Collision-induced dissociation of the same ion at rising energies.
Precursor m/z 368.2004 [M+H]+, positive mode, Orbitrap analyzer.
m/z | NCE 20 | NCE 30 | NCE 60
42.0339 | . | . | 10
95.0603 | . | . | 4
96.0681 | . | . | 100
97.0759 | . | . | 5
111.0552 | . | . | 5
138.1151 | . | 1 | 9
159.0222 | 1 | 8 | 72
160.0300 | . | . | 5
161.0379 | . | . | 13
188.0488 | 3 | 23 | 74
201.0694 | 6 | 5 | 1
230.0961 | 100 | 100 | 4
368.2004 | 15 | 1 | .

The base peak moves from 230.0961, C9H16N3O2S+, at the lowest energy to 96.0681, C5H8N2+, at the highest.
Molecular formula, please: C18H29N3O3S. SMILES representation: Cc1nn(C(C)C)c(C)c1S(=O)(=O)N1CC2(CCOCC2)C1C1CC1.
